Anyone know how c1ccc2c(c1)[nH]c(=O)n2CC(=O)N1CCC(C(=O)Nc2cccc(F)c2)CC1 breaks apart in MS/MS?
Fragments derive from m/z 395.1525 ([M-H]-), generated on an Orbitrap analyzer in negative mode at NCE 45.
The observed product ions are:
145.0401=100,221.1088=48,173.0349=31,110.0406=22,190.0618=4,147.0560=3
